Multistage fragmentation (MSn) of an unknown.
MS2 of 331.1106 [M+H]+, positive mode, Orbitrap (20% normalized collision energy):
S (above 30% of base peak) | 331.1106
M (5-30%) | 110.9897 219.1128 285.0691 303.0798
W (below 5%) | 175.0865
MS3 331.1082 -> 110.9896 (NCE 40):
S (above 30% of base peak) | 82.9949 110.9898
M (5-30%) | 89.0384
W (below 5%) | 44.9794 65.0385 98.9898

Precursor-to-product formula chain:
C17H19N2O3S+ -(C12H16N2O2)-> C5H3OS+
Best-fit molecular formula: C17H18N2O3S. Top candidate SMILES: CCOC(=O)Nc1ccc2c(c1)CCCN2C(=O)c1cccs1.
